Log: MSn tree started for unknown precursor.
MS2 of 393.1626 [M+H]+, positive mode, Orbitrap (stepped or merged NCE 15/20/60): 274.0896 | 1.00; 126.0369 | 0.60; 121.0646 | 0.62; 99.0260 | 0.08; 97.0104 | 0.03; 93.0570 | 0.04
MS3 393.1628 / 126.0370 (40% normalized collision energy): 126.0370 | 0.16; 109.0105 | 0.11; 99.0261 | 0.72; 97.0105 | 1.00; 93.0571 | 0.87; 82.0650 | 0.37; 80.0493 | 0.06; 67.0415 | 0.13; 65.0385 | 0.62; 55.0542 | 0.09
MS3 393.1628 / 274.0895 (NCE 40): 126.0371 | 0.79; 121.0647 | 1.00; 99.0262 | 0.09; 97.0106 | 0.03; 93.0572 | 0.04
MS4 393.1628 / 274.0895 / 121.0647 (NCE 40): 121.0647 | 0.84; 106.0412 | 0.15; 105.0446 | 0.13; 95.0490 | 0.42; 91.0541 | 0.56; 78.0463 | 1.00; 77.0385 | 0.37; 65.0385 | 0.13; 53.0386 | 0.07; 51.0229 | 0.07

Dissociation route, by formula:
C23H25N2O2S+, minus C17H17NO2 gives C6H8NS+
C23H25N2O2S+, minus C8H9N gives C15H16NO2S+, minus C7H7NOS gives C8H9O+
Question: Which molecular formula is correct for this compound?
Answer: C23H24N2O2S
Question: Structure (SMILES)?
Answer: COc1ccc(CC(=O)NCC(c2cccs2)N2CCc3ccccc32)cc1
